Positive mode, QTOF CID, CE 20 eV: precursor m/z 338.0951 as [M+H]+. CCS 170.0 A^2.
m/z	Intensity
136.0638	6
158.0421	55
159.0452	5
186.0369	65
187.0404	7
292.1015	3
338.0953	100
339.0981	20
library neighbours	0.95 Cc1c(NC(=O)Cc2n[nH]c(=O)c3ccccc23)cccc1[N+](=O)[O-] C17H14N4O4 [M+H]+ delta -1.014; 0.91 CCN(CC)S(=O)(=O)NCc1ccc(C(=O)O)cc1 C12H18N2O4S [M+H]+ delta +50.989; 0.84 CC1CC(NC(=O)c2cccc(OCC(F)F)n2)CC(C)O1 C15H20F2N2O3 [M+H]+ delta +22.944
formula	C15H13F2N3O4
fragments	292.1015 C15H14F2N2O2+; 186.0369 C8H6F2NO2+; 158.0421 C7H6F2NO+
smiles	CN(C(=O)c1cc(OCC(F)F)ccn1)c1ccc([N+](=O)[O-])cc1
name	4-(2,2-difluoroethoxy)-N-methyl-N-(4-nitrophenyl)pyridine-2-carboxamide
